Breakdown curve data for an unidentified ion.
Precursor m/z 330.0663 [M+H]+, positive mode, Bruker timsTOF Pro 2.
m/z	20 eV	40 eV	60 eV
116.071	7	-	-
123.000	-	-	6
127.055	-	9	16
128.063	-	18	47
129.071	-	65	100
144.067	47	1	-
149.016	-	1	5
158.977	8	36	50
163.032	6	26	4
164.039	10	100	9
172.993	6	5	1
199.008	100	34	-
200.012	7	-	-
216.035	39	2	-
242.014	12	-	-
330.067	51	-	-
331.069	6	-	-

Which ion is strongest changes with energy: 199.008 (C10H9Cl2+) at the low end, 129.071 (C10H9+) at the high end.
MS2 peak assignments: 242.014 C11H10Cl2NO+, 216.035 C10H12Cl2N+, 199.008 C10H9Cl2+, 164.039 C10H9Cl+, 163.032 C10H8Cl+, 158.977 C7H5Cl2+, 144.067 C6H10NO3+, 129.071 C10H9+
Determine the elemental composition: C15H17Cl2NO3
Identify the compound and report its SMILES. c1c(Cl)ccc(C2CC2CNC(=O)C2(O)CCOC2)c1Cl
Name: rac-N-{[(1R,2R)-2-(2,4-dichlorophenyl)cyclopropyl]methyl}-3-hydroxyoxolane-3-carboxamide
